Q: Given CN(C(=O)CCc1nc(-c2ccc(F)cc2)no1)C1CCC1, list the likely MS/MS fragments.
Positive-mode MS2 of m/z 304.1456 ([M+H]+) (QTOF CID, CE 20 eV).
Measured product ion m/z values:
"86.0976","0.03"
"114.0558","0.33"
"125.0603","0.11"
"148.0563","0.04"
"168.1024","1.00"
"191.0622","0.21"
"219.0571","0.23"
"250.0995","0.05"
"304.1465","0.45"
Ion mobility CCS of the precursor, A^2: 173.9
